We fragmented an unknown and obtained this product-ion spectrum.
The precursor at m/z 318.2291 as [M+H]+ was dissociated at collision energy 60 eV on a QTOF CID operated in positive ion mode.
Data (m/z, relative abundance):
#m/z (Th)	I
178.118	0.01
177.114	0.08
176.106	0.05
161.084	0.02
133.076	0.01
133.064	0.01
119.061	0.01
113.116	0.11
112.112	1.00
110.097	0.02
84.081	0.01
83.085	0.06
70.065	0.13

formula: C17H27N5O
smiles: CN(C)c1cc2c(nn1)CCN(C(=O)CN1CCC(C)(C)C1)C2
